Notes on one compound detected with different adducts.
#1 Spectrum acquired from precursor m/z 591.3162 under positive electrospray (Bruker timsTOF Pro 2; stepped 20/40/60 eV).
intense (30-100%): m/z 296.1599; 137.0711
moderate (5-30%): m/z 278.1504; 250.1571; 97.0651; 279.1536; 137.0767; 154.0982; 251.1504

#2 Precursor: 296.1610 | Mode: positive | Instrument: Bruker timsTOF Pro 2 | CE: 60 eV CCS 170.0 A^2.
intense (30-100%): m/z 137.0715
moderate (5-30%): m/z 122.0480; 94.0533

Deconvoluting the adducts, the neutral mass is 295.1545 from 591.3162 as [2M+H]+; 295.1537 from 296.1610 as [M+H]+.
{"formula": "C14H21N3O4", "fragments": "from the [M+H]+ precursor, 137.0715 C7H9N2O+; 122.0480 C6H6N2O+; 94.0533 C5H6N2+", "smiles": "CC(C)c1cc(C(=O)NCC2(C(=O)O)CCOCC2)n[nH]1"}
